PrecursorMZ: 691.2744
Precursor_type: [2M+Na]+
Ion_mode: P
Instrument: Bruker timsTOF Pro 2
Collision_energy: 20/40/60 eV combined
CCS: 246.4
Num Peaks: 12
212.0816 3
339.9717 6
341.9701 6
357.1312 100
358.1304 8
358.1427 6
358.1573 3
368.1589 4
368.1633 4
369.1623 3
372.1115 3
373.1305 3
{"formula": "C19H18N4O2", "smiles": "CNc1ccc(C#N)cc1NC(=O)Cc1c[nH]c2ccc(OC)cc12"}
